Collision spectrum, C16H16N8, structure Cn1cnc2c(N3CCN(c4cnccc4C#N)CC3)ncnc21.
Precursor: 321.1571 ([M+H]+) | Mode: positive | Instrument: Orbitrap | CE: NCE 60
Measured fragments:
-----
> 176.0931,100 C8H10N5+
> 149.0821,23
> 146.0712,18 C8H8N3+
> 44.0494,16 C2H6N+
> 135.0664,14 C6H7N4+
> 133.0508,12 C6H5N4+
> 202.1089,8 C10H12N5+
> 119.0603,7 C7H7N2+
> 108.0555,6
-----
